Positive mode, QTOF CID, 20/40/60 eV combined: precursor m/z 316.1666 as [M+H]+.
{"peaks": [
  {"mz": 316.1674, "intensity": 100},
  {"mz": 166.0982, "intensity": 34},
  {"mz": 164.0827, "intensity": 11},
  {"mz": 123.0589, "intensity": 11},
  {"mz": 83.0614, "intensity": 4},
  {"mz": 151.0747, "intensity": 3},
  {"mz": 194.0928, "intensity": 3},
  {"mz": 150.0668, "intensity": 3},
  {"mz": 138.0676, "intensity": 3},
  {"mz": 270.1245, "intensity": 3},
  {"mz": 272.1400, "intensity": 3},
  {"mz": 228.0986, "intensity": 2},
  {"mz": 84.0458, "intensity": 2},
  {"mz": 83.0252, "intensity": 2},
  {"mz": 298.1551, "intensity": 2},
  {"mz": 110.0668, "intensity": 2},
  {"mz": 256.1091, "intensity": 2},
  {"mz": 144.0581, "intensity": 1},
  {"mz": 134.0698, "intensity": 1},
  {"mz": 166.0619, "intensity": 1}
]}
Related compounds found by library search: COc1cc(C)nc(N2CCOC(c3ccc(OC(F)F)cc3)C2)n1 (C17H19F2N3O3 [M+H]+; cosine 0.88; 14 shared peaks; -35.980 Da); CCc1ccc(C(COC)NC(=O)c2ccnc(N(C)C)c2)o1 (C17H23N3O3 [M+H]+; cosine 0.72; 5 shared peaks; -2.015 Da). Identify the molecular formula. C17H21N3O3. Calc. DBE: 9. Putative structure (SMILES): COc1cccc(C2CN(c3nc(C)cc(OC)n3)CCO2)c1.
